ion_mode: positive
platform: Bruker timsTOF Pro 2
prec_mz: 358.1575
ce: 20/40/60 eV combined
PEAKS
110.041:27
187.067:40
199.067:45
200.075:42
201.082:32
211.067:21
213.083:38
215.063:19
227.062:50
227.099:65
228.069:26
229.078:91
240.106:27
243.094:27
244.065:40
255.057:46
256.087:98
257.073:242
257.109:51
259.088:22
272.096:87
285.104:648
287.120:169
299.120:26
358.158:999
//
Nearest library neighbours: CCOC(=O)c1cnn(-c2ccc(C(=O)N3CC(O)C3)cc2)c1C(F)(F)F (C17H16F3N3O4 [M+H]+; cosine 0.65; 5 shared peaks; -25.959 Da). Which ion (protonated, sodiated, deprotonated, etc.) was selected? [M+H]+. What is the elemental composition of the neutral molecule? C19H20FN3O3. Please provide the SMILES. CCn1c(-c2ccc(OCC(=O)NC)c(OC)c2)nc2cc(F)ccc21.
